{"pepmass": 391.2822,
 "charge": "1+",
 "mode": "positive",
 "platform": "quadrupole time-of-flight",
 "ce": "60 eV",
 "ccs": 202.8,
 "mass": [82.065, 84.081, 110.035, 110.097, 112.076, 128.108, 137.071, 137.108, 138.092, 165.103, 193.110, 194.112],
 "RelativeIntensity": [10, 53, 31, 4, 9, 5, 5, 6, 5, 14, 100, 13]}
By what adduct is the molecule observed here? [M+H]+
Give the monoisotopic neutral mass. 390.2743
What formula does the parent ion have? C20H35N6O2+
Assigned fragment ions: 193.110 C9H13N4O+; 110.035 C4H4N3O+; 84.081 C5H10N+
Propose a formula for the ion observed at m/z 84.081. C5H10N+
Q: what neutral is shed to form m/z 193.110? C11H22N2O
Diagnostic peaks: 84.081 = tetrahydropyridinium (piperidine type)
What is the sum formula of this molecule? C20H34N6O2
IHD? 7
Functional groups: amide, secondary amine, tertiary amine, piperidine, morpholine, pyrrolidine
Enter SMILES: Cc1c(C(=O)N2CCCC2CN2CC(C)OC(C)C2)nnn1C1CCNCC1
Proposed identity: 2,6-dimethyl-4-({1-[5-methyl-1-(piperidin-4-yl)-1H-1,2,3-triazole-4-carbonyl]pyrrolidin-2-yl}methyl)morpholine
